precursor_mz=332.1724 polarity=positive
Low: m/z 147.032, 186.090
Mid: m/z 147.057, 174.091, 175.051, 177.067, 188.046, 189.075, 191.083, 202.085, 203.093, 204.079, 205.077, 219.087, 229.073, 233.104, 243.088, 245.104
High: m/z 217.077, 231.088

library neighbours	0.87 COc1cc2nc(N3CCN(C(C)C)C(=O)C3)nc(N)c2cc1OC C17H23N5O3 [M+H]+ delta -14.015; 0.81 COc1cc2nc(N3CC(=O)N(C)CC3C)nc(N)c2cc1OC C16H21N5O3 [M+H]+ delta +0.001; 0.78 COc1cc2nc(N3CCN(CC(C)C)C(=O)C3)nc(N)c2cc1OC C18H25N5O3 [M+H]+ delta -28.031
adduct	[M+H]+
formula	C16H21N5O3
fragments	245.104 C12H13N4O2+; 233.104 C11H13N4O2+; 231.088 C11H11N4O2+; 229.073 C11H9N4O2+; 203.093 C10H11N4O+
groups	lactam, methoxy, benzene ring, piperazine, pyrimidine
smiles	CCN1CCN(c2nc(N)c3cc(OC)c(OC)cc3n2)CC1=O
instrument	Bruker timsTOF Pro 2
collision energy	60 eV
ccs	184.4
